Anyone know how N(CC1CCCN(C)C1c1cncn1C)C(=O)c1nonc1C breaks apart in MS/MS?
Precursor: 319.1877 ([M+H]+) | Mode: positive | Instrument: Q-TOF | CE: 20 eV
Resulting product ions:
strong (>30%): 262.1667 319.1880
medium (5-30%): 83.0608 110.0967 192.1498 231.1242 235.1560 237.1347 278.1615 288.1460
weak (<5%): 204.1131 247.1195
